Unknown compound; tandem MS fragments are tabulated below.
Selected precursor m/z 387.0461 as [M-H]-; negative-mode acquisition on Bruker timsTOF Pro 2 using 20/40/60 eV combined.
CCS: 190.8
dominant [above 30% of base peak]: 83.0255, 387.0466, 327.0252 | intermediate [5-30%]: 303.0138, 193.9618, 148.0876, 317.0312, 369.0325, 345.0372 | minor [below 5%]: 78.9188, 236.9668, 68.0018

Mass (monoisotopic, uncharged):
388.0535
m/z 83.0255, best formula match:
C3H3N2O-
Characteristic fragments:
78.9188 = bromide
Neutral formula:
C17H17BrN4O2
Sum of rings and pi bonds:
11
Identify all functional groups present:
amide; benzene ring; indole; aryl bromide
Annotation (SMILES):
Cc1nc(C2(NC(=O)c3cc4ccc(Br)cc4[nH]3)CCCC2)no1
Name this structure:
6-bromo-N-[1-(5-methyl-1,2,4-oxadiazol-3-yl)cyclopentyl]-1H-indole-2-carboxamide
